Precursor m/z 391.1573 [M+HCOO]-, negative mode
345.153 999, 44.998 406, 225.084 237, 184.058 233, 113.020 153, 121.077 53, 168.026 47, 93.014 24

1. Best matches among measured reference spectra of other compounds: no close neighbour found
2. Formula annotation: C18H20F2N4O
3. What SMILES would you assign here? C1c2cc(C3CC3)nn2CCN1CC(=O)NCc1cc(F)cc(F)c1
4. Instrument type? Orbitrap ID-X, MSn scans merged into one pseudo-MS2
5. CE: stepped or merged NCE 15/20/40/60
